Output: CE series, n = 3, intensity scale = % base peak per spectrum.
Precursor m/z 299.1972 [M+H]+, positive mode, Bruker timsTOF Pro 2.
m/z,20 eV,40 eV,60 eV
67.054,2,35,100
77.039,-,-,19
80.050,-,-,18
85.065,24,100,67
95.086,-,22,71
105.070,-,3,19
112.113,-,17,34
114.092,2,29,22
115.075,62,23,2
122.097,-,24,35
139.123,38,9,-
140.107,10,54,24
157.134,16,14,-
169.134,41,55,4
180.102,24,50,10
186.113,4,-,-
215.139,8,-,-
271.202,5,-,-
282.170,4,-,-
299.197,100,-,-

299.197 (C15H27N2O4+) rules the low-energy spectrum, and 67.054 (C5H7+) rules the high-energy one.
- Annotate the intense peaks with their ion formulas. 180.102 C10H14NO2+, 169.134 C9H17N2O+, 157.134 C8H17N2O+, 140.107 C8H14NO+, 139.123 C8H15N2+, 122.097 C8H12N+, 115.075 C6H11O2+, 114.092 C6H12NO+
- Elemental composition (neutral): C15H26N2O4
- Report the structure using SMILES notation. CC1CCC(C(N)=O)C(C)N1C(=O)COCC1CCCO1
